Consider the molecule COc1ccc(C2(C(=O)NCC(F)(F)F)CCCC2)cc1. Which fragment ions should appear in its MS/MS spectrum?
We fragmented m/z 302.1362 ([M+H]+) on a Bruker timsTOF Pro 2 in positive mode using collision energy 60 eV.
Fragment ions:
# 质荷比, 相对强度, 归属
121.066, 999, 
106.011, 661, C3H2F2NO+
91.055, 202, 
77.039, 181, C6H5+
94.042, 112, C6H6O+
134.073, 74, 
110.022, 72, C3H3F3N+
78.046, 60, C6H6+
95.050, 47, C6H7O+
109.066, 46, 
67.055, 45, C5H7+
83.011, 44, C2H2F3+
126.017, 33, C3H3F3NO+
119.050, 30, 
69.070, 22, C5H9+
65.039, 21, C5H5+
